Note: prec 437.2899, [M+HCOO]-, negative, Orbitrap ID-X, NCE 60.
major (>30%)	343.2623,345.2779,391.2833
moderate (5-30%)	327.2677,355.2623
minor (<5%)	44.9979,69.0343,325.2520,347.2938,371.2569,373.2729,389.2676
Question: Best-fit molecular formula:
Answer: C24H40O4
Question: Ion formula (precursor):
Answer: C25H41O6-
Question: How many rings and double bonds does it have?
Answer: 5
Question: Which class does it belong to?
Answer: Lipids and lipid-like molecules > Steroids and steroid derivatives > Bile acids, alcohols and derivatives
Question: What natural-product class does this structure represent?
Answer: Terpenoids > Steroids > Cholane steroids
Question: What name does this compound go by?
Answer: Deoxycholic acid
Question: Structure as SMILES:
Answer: C1CC(O)CC2CCC3C(CC(O)C4(C)C(C(C)CCC(=O)O)CCC34)C12C
Question: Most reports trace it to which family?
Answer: Hominidae
